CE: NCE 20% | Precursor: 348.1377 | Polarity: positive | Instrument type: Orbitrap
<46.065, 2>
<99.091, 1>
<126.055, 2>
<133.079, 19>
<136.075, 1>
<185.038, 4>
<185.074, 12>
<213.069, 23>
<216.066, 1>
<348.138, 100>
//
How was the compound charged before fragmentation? [M+H]+
Deduce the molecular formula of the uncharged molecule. C17H21N3O3S
Enter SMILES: CCN=C1SC(CC(=O)Nc2ccc(C(C)=O)cc2)C(=O)N1CC
